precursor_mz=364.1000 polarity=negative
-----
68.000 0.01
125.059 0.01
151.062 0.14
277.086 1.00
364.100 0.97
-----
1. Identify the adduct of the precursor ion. [M-H]-
2. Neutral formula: C16H20ClN5OS
3. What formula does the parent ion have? C16H19ClN5OS-
4. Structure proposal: CCc1nnc(NC(=O)N2CCN(Cc3ccc(Cl)cc3)CC2)s1
5. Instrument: Bruker timsTOF Pro 2
6. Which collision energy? 20/40/60 eV combined
7. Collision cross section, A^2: 211.3
